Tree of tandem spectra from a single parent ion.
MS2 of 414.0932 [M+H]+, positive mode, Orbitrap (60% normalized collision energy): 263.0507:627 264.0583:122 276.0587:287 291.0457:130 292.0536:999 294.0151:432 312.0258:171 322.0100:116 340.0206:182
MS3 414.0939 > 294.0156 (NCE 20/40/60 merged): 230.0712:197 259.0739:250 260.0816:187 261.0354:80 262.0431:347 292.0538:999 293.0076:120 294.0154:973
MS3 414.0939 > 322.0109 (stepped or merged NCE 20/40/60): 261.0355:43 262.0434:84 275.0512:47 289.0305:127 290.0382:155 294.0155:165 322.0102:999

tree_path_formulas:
C20H20N3O3S2+ -(C5H12O3)-> C15H8N3S2+
C20H20N3O3S2+ -(C4H12O2)-> C16H8N3OS2+
{"formula": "C20H19N3O3S2", "smiles": "c1(Nc2ccc3scnc3c2)ccnc2cc(O)c(S(=O)(=O)C(C)(C)C)cc12"}
